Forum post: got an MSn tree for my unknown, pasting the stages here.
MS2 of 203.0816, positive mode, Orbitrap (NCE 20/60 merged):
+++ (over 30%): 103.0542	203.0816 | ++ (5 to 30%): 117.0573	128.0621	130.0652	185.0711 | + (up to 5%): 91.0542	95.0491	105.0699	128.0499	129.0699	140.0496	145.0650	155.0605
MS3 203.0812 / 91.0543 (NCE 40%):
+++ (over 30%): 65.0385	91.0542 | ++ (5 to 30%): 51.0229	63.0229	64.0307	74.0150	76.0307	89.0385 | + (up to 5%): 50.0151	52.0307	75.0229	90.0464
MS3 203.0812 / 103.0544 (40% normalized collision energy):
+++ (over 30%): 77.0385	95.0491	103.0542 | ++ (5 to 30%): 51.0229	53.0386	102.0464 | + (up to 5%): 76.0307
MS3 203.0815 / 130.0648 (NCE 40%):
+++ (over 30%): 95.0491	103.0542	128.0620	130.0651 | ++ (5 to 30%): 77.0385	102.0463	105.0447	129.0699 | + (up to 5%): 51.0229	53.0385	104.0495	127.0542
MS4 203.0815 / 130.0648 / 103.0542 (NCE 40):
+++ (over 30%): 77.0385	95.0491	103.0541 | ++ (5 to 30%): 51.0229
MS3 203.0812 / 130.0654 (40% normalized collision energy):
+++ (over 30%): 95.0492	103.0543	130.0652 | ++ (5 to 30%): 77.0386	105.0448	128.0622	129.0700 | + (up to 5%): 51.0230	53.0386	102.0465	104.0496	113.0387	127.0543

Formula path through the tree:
C11H11N2O2+, minus C4H4N2O2 gives C7H7+
1. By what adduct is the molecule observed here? [M+H]+
2. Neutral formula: C11H10N2O2
3. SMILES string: Cc1ccccc1-c1cc(C(=O)O)[nH]n1
4. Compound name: 3-(2-methylphenyl)-1H-pyrazole-5-carboxylic acid
